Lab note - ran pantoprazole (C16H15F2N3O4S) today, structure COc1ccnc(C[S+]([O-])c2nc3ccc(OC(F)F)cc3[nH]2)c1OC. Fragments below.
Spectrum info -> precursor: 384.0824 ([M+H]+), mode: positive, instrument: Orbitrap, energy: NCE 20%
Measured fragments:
200.0376; 100 | 153.0784; 62 | 138.0550; 49 | 107.0730; 5 | 170.0813; 4 | 168.0656; 3
